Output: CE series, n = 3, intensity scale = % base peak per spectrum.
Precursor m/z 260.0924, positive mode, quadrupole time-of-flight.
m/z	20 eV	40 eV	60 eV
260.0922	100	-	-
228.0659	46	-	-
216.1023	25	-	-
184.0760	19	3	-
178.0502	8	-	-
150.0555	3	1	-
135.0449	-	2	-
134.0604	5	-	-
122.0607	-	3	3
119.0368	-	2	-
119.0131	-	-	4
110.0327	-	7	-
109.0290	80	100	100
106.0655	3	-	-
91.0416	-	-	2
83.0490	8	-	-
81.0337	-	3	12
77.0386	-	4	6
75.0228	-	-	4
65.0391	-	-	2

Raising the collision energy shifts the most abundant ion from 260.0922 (C14H14NO4+) to 109.0290 (C6H5O2+).
Adduct	[M+H]+
Fragments	228.0659 C13H10NO3+, 216.1023 C13H14NO2+, 184.0760 C12H10NO+, 109.0290 C6H5O2+, 81.0337 C5H5O+
Formula	C14H13NO4
Smiles	c1cc(C)c(C(=O)Nc2ccc(C(=O)OC)cc2)o1
Name	methyl 4-(3-methylfuran-2-amido)benzoate
